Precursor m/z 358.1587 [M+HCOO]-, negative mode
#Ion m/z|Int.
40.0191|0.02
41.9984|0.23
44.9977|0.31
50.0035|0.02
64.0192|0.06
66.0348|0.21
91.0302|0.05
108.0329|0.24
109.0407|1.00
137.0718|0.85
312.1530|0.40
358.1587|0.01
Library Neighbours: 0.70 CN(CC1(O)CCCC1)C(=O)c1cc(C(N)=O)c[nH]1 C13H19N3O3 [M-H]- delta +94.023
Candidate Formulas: C15H21F2N3O2 (+1.0 ppm), C20H24ClN (+2.5 ppm), C18H20FN3O (+4.7 ppm); 15 CHNOPSFCl formulas within 5 ppm
Formula: C15H21F2N3O2
Fragments: 312.1530 C15H20F2N3O2-, 137.0718 C7H9N2O-, 109.0407 C5H5N2O-, 108.0329 C5H4N2O-, 91.0302 C5H3N2-, 66.0348 C4H4N-, 64.0192 C4H2N-, 41.9984 CNO-
Diagnostic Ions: 41.9984 = cyanate
Smiles: CCOc1cccc(NC(=O)NC2(C)CCC(F)(F)CC2)n1
Instrument: Orbitrap ID-X, MSn scans merged into one pseudo-MS2
Collision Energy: stepped or merged NCE 15/20/40/60
